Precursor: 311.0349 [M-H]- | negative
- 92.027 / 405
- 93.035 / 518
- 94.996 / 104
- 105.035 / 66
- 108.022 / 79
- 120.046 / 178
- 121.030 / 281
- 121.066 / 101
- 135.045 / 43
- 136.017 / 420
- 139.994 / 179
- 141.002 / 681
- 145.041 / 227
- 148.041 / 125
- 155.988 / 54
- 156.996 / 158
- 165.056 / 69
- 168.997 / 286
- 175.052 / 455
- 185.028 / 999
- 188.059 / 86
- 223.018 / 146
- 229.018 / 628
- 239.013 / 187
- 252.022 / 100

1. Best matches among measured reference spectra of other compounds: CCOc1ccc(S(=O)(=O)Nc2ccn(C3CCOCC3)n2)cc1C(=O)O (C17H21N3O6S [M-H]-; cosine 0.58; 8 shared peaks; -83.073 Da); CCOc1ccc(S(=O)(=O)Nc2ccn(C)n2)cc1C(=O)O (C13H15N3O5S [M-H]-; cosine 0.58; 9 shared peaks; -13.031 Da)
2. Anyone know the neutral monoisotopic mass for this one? 312.0416
3. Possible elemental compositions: C7H15F2O9P (0.0 ppm), C12H12N2O6S (+1.8 ppm), C9H13FN2O7S (-1.8 ppm), C10H14F6S2 (-6.2 ppm), C6H12ClF3N4O5 (-8.5 ppm); 88 CHNOPSFCl formulas within 10 ppm
4. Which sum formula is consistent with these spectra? C12H12N2O6S
5. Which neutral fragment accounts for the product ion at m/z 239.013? C3H4O2
6. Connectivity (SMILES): CCOc1ccc(S(=O)(=O)Nc2cnoc2)cc1C(=O)O
7. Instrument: Bruker timsTOF Pro 2
8. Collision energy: 20/40/60 eV combined
9. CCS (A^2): 168.0
